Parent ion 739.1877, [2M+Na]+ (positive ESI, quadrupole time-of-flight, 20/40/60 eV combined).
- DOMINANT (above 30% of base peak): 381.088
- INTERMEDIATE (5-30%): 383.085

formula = C18H18N2O4S
